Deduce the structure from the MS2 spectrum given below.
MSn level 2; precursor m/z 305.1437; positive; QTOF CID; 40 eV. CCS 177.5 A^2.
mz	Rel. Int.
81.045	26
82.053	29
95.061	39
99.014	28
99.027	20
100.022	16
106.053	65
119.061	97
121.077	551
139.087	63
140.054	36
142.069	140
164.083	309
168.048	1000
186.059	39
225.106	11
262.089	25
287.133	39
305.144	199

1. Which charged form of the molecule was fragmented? [M+H]+
2. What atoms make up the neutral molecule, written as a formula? C15H20N4OS
3. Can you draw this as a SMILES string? CC(C)Cc1nc(C(=O)NC2CCc3nccn3C2)cs1
